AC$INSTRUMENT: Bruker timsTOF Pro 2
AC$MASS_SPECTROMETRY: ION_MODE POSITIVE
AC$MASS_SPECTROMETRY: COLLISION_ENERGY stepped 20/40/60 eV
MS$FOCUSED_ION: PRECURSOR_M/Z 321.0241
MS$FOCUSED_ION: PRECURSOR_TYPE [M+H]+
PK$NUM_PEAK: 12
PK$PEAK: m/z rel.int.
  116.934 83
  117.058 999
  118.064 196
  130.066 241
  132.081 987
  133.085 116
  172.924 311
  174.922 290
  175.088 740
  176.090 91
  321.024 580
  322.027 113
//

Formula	C14H13BrN2O2
Smiles	O=C(c1ccc(Br)o1)N1CCCC1c1ccccn1
